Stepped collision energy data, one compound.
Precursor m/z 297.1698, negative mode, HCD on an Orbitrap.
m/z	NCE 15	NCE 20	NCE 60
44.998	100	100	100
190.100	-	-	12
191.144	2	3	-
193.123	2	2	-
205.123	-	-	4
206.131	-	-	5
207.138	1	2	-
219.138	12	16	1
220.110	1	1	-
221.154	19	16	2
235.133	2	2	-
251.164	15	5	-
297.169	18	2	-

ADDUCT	[M+HCOO]-
FRAGMENTS	251.164 C15H23O3-, 221.154 C14H21O2-, 219.138 C14H19O2-, 190.100 C12H14O2-
FORMULA	C15H24O3
CLASS	Organic oxygen compounds > Organooxygen compounds > Carbonyl compounds
NP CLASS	Terpenoids / Sesquiterpenoids
SMILES	CC1=CC(=O)C2C(C)(C)CCCC2(C)C1(O)CO
NAME	9alpha,11-Dihydroxydrim-7-en-6-one
MAIN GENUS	Aspergillus
